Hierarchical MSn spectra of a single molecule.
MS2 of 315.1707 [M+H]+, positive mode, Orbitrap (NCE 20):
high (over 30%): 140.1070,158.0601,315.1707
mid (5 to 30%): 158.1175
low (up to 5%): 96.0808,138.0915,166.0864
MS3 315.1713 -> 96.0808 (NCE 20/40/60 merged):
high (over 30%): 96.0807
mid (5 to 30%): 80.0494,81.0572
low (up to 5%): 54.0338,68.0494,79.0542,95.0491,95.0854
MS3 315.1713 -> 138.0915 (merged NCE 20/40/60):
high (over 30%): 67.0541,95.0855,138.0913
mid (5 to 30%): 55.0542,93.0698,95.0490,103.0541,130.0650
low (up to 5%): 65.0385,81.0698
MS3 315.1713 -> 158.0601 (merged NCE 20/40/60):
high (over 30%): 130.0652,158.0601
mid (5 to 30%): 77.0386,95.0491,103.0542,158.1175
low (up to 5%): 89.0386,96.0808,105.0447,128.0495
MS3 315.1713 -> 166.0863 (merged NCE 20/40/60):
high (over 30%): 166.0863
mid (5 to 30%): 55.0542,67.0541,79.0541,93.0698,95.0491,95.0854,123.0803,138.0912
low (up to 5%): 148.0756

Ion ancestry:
C18H23N2O3+ -(C12H13NO3)-> C6H10N+
C18H23N2O3+ -(C10H11NO2)-> C8H12NO+
C18H23N2O3+ -(C8H15NO2)-> C10H8NO+
C18H23N2O3+ -(C9H11NO)-> C9H12NO2+
FORMULA	C18H22N2O3
SMILES	c1cccc2[nH]c(C)c(C(=O)N3CCCC(CCC(=O)O)C3)c12
